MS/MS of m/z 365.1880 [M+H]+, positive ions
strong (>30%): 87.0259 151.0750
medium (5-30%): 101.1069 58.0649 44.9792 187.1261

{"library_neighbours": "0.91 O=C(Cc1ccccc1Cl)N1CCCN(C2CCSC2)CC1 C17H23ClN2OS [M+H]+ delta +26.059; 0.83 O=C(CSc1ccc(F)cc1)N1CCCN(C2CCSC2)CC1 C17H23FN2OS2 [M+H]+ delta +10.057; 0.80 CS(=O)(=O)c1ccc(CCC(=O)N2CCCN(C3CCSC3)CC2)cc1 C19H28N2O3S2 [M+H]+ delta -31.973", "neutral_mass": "364.1821", "formula": "C19H28N2O3S", "smiles": "COc1ccc(CC(=O)N2CCCN(C3CCSC3)CC2)cc1OC", "instrument": "Orbitrap ID-X", "collision_energy": "60% (normalized)"}
